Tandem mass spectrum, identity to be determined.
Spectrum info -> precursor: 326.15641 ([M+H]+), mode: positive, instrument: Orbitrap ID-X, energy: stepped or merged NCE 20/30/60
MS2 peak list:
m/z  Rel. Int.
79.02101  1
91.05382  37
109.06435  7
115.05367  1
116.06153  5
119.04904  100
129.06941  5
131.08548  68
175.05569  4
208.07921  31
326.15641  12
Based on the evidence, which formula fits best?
C20H23NOS
What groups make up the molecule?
amide, thioether, benzene ring
Resolved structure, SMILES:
N1(C(=O)c2ccccc2C)CCSC(c2ccccc2C)CC1
